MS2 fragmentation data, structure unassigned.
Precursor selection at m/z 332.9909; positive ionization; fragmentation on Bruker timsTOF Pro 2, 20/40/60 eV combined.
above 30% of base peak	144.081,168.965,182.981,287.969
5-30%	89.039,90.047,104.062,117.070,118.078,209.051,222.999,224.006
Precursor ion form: [M+H]+. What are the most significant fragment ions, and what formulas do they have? 287.969 C10H11BrNO2S+; 168.965 C7H6Br+; 90.047 C7H6+. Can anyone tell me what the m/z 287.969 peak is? C10H11BrNO2S+. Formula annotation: C11H13BrN2O3S. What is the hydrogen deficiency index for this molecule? 6. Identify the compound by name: 1-(4-bromo-2-methylbenzenesulfonamido)cyclopropane-1-carboxamide. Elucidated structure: Cc1cc(Br)ccc1S(=O)(=O)NC1(C(N)=O)CC1.
